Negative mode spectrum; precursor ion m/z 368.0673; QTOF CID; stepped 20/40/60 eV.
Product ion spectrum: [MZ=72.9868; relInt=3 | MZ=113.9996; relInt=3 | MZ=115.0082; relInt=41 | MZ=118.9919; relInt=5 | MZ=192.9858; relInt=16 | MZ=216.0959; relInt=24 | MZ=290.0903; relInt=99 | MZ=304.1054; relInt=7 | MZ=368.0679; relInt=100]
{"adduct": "[M-H]-", "formula": "C11H17F2N5O3S2", "groups": "amide, tertiary amine, sulfonamide, piperidine", "smiles": "CS(=O)(=O)Nc1nnc(NC(=O)C2CCN(CC(F)F)CC2)s1", "name": "1-(2,2-difluoroethyl)-N-(5-methanesulfonamido-1,3,4-thiadiazol-2-yl)piperidine-4-carboxamide"}
